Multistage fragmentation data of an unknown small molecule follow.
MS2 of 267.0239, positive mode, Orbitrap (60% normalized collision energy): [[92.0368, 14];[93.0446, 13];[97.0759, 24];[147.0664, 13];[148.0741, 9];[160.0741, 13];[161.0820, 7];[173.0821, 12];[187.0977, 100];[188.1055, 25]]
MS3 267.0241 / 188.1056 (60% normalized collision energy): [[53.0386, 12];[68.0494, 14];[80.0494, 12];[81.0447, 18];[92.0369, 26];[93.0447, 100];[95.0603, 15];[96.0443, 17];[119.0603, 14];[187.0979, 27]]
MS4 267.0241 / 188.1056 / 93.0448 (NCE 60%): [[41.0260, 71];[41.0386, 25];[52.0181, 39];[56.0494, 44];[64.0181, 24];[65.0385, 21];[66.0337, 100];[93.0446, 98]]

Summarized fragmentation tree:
C10H12BrN4+, minus Br gives C10H12N4+, minus C5H7N2 gives C5H5N2+
Precursor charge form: [M+H]+
Elemental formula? C10H11BrN4
Output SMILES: Brc1c[nH]c(-c2nnc3n2CCCC3)c1
